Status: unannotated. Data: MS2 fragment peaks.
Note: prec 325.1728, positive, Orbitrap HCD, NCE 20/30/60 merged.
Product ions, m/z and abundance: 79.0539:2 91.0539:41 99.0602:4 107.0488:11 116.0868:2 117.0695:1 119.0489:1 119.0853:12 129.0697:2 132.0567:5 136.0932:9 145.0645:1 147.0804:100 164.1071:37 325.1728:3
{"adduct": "[M+H]+", "neutral_mass": "324.1649", "diagnostic_ions": "91.0539 = benzyl/tropylium", "formula": "C17H22F2N2O2", "rdbe": "7", "groups": "urea; benzene ring", "smiles": "O=C(NCC1CCOc2ccccc21)NC1CCC(F)(F)CC1"}
